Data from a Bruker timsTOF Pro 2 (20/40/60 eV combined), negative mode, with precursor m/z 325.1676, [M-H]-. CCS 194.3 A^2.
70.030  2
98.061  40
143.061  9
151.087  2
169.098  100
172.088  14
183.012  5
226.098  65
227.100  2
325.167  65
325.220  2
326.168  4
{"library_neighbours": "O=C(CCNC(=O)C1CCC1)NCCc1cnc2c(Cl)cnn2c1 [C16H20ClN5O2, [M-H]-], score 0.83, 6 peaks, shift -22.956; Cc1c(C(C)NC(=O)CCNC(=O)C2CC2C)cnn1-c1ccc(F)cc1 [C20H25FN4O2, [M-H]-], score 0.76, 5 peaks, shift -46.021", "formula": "C18H22N4O2", "fragments": "226.098 C13H12N3O-; 172.088 C10H10N3-; 169.098 C8H13N2O2-; 143.061 C9H7N2-; 98.061 C5H8NO-", "smiles": "CC1CC1C(=O)NCCC(=O)NCc1ncc(-c2ccccc2)[nH]1", "name": "3-[(2-methylcyclopropyl)formamido]-N-[(5-phenyl-1H-imidazol-2-yl)methyl]propanamide"}
